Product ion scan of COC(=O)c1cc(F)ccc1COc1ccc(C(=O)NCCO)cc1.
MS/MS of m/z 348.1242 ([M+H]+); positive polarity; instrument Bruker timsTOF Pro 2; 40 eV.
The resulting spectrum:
mz, Height, annotation
109.0450, 8, C7H6F+
121.0286, 4, C7H5O2+
137.0402, 26, C8H6FO+
167.0508, 100, C9H8FO2+
CCS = 189.4
